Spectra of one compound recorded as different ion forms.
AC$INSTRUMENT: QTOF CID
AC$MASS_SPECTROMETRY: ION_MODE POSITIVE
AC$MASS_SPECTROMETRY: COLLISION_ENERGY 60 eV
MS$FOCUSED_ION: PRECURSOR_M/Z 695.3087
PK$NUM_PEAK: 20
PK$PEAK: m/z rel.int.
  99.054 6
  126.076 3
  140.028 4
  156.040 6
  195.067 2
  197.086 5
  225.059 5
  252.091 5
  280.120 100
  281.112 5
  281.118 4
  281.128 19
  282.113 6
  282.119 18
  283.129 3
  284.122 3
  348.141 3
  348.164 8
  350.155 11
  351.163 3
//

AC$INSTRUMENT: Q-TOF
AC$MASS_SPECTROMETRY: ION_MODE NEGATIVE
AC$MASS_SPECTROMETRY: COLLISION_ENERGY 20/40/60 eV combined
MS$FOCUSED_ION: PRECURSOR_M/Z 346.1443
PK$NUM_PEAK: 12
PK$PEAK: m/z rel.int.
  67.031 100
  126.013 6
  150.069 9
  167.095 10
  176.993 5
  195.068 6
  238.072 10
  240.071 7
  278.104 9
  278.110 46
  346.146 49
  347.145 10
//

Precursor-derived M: 347.1507 from 695.3087 as [2M+H]+; 347.1516 from 346.1443 as [M-H]-.
FORMULA: C17H22ClN5O
FRAGMENTS: from the [M-H]- precursor, 126.013 C6H5ClN-; 67.031 C3H3N2-
NAME: 3-[1-(3-chlorophenyl)pyrrolidin-3-yl]-1-[3-(1H-imidazol-1-yl)propyl]urea
SMILES: O=C(NCCCn1ccnc1)NC1CCN(c2cccc(Cl)c2)C1
